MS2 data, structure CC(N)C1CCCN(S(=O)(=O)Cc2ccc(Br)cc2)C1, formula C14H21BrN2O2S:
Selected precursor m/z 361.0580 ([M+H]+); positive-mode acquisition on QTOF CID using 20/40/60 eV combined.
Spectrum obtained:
strong (>30%): 168.966
medium (5-30%): 90.047 157.080 280.071 297.097 361.059
weak (<5%): 89.040 114.039 158.064 212.008
